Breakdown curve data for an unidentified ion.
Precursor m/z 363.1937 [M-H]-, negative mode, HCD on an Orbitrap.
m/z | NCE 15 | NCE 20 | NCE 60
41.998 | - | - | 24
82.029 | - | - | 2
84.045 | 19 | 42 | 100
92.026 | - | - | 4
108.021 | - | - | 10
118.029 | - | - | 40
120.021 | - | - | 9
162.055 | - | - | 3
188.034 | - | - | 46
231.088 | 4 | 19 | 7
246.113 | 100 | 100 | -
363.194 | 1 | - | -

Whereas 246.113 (C14H16NO3-) is the most intense fragment under gentle conditions, 84.045 (C4H6NO-) prevails under harsh ones.
Which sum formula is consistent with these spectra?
C19H28N2O5
Connectivity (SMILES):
COC(=O)CCCNC(=O)C(CC(C)C)NC(=O)c1ccc(OC)cc1
